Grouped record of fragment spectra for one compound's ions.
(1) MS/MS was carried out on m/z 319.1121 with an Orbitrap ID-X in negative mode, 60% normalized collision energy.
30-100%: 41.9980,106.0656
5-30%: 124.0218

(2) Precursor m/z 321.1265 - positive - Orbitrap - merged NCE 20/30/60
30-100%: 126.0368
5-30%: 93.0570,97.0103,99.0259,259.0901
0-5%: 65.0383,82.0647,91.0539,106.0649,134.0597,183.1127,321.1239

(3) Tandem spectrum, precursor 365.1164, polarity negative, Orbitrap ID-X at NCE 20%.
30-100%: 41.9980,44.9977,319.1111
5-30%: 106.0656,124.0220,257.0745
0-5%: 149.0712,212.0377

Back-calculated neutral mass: 320.1194 from 319.1121 as [M-H]-, 320.1192 from 321.1265 as [M+H]+, 320.1182 from 365.1164 as [M+HCOO]-.
Proposed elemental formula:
C16H20N2O3S
For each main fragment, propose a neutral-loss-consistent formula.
from the [M+HCOO]- precursor, 319.1111 C16H19N2O3S-; 257.0745 C14H13N2OS-; 124.0220 C6H6NS-; 106.0656 C7H8N-; 41.9980 CNO-
Write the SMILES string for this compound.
Cc1ccccc1NC(=O)NCC(OCCO)c1cccs1
